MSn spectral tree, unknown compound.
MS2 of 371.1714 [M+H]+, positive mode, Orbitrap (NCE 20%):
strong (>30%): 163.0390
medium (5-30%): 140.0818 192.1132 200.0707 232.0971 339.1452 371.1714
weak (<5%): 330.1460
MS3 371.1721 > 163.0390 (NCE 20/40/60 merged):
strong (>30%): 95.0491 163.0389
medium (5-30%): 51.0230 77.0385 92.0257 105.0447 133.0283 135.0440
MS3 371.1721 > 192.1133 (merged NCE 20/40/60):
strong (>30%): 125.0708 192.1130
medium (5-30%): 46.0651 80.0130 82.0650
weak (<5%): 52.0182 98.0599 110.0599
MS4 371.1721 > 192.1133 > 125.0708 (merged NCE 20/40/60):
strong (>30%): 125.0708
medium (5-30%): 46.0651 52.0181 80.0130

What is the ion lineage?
C19H23N4O4+ -(C10H16N4O)-> C9H7O3+
C19H23N4O4+ -(C9H9NO3)-> C10H14N3O+
1. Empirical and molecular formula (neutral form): C19H22N4O4
2. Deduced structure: C1CC(Oc2ccc(N(C)C)nn2)CN1C(=O)c1ccccc1C(=O)OC
